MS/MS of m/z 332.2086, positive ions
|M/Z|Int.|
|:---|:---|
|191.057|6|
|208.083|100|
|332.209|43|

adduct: [M+H]+
neutral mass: 331.2008
formula: C17H25N5O2
fragments: 208.083 C8H10N5O2+; 191.057 C8H7N4O2+
smiles: C1CCCC(C(CC)NC(=O)c2nc3ncc(CCO)cn3n2)C1
instrument: Bruker timsTOF Pro 2
collision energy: 20 eV
ccs: 191.3
